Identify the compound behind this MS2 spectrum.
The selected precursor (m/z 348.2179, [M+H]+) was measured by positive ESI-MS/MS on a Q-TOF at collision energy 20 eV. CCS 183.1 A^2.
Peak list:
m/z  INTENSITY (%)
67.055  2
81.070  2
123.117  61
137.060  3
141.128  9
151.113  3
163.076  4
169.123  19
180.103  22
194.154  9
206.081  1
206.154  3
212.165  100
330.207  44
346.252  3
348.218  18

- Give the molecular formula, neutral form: C20H29NO4
- Annotation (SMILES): COc1ccc2c(c1)OCCN(C(=O)C(C)(C)C1CCC(O)CC1)C2
